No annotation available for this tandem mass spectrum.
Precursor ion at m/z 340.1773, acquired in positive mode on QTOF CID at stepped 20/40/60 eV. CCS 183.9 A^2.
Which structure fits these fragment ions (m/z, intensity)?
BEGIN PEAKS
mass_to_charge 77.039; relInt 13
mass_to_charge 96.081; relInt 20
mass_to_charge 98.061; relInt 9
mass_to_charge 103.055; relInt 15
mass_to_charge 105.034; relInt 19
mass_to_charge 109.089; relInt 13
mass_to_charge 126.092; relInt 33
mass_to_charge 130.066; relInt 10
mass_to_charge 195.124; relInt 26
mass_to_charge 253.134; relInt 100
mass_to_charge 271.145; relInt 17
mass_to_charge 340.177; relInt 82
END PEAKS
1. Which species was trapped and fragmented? [M+H]+
2. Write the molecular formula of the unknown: C18H21N5O2
3. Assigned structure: OC1(Cn2ccnn2)CCCN(Cc2cc(-c3ccccc3)on2)C1
4. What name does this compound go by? 1-[(5-phenyl-1,2-oxazol-3-yl)methyl]-3-[(1H-1,2,3-triazol-1-yl)methyl]piperidin-3-ol
